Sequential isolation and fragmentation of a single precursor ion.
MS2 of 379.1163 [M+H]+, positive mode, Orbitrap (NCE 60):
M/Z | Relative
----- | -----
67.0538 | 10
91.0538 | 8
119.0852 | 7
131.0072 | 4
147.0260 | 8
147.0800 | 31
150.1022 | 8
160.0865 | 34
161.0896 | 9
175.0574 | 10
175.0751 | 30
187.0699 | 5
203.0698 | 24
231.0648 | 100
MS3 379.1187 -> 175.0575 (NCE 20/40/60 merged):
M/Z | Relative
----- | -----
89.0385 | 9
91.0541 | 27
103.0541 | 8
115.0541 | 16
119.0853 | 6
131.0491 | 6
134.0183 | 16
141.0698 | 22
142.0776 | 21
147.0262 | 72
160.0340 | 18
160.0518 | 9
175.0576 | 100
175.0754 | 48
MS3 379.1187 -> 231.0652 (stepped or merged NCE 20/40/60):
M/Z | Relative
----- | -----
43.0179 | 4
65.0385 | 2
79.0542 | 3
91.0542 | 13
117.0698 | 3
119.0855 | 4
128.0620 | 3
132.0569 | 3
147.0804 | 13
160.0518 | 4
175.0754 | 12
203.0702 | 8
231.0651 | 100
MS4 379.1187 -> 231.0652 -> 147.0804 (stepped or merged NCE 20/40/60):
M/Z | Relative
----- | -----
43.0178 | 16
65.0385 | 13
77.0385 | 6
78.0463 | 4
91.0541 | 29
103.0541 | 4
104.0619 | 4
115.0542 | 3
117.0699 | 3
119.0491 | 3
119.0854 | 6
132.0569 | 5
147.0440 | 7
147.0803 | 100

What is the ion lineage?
C22H19O6+ -(C9H8O2)-> C13H11O4+
From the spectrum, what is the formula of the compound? C22H18O6. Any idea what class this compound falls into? Pyranoflavonoids. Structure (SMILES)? Cc1cc2oc(=O)c(C)c(C)c2c2c1C(=O)CC(c1ccc3c(c1)OCO3)O2. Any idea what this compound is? 2-(1,3-benzodioxol-5-yl)-5,9,10-trimethyl-2,3-dihydro-4H,8H-pyrano[2,3-f]chromene-4,8-dione.
